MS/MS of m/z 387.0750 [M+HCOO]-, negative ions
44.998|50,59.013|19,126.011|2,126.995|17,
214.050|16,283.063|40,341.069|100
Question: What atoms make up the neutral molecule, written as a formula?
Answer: C18H15ClN2O3
Question: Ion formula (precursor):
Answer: C19H16ClN2O5-
Question: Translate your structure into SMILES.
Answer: O=C(COc1ccc(Cl)cc1)NCc1cncc(-c2ccco2)c1
Question: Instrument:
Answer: Orbitrap ID-X
Question: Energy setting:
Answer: NCE 20
